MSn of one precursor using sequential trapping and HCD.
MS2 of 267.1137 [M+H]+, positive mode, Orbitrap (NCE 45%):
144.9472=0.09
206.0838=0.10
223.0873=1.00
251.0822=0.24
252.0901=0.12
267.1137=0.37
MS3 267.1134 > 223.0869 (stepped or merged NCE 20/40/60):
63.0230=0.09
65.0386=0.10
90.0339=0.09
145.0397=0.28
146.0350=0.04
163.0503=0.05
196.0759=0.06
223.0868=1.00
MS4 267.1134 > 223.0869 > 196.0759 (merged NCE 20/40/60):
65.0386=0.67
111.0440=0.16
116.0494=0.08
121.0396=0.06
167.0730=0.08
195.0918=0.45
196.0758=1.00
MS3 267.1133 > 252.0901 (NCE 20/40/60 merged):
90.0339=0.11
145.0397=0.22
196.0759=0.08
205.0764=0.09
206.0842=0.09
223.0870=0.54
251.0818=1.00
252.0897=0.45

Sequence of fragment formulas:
C16H15N2O2+ -(C2H4O)-> C14H11N2O+ -(CHN)-> C13H10NO+
C16H15N2O2+ -(CH3)-> C15H12N2O2+
formula	C16H14N2O2
class	Diazanaphthalenes / Benzodiazines
smiles	COc1cc2ncc(-c3ccccc3)nc2cc1OC
